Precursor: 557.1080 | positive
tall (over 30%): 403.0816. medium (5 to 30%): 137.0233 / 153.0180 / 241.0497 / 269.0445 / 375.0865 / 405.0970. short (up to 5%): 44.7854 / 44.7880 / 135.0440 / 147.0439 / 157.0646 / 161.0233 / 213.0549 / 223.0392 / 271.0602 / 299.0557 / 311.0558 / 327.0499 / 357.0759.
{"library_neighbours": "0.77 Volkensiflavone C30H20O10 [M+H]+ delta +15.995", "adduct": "[M+H]+", "neutral_mass": "556.1006", "formula": "C30H20O11", "smiles": "O=C1c2c(O)cc(O)cc2OC(c2ccc(O)c(O)c2)C1c1c(O)cc(O)c2c(=O)cc(-c3ccc(O)cc3)oc12", "name": "3'-Hydroxy-Volkensiflavon", "reported_from": "Garcinia nervosa", "instrument": "Orbitrap ID-X", "collision_energy": "NCE 60%"}
